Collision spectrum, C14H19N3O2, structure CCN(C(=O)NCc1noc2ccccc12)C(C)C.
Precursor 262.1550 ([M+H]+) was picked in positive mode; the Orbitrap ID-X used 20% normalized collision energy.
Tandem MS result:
72.0440; 100% <C3H6NO+> / 114.0910; 80% <C6H12NO+> / 44.0129; 14% <CH2NO+> / 43.0541; 5% <C3H7+> / 41.0384; 3% <C3H5+> / 88.1117; 2% <C5H14N+> / 262.1548; 2% <C14H20N3O2+>
